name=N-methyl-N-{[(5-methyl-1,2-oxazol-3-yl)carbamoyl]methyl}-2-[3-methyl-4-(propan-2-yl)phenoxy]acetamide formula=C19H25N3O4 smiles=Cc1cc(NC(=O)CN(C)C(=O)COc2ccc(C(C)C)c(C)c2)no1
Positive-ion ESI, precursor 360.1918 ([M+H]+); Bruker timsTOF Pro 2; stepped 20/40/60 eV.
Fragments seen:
77.039   7% "C6H5+"
91.055   14% "C7H7+"
93.070   13% "C7H9+"
105.071   59% "C8H9+"
107.086   5% "C8H11+"
111.056   5% "C5H7N2O+"
112.040   11% "C5H6NO2+"
121.066   57% "C8H9O+"
133.102   25% "C10H13+"
135.081   9% "C9H11O+"
149.060   10% "C9H9O2+"
161.106   5%
163.112   75% "C11H15O+"
182.093   5% "C8H12N3O2+"
191.107   5% "C12H15O2+"
192.103   100% "C11H14NO2+"
206.154   15% "C13H20NO+"
234.149   28% "C14H20NO2+"
262.144   97% "C15H20NO3+"
342.181   10% "C19H24N3O3+"
CCS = 184.3
